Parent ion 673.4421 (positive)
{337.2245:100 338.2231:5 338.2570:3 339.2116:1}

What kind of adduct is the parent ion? [2M+H]+
Which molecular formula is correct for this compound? C17H28N4O3
Instrument: Bruker timsTOF Pro 2
Energy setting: 20 eV
Collision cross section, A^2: 262.4
